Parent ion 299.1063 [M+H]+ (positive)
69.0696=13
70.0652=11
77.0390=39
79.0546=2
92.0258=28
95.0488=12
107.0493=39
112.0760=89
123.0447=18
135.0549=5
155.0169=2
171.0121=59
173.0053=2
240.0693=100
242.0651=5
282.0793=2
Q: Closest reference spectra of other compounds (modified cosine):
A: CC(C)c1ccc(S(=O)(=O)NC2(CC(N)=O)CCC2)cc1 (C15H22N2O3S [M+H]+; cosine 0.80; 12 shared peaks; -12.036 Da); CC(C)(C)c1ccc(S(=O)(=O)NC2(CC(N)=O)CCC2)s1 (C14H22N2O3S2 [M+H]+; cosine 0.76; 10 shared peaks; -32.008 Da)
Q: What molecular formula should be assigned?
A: C13H18N2O4S
Q: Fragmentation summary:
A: 240.0693 C11H14NO3S+, 171.0121 C7H7O3S+, 112.0760 C6H10NO+, 107.0493 C7H7O+, 95.0488 C6H7O+, 92.0258 C6H4O+, 77.0390 C6H5+, 69.0696 C5H9+
Q: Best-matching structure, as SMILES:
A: COc1ccc(S(=O)(=O)NC2(CC(N)=O)CCC2)cc1
Q: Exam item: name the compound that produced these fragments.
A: 2-[1-(4-methoxybenzenesulfonamido)cyclobutyl]acetamide
Q: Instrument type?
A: Bruker timsTOF Pro 2
Q: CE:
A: 20/40/60 eV combined
Q: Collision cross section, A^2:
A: 164.7
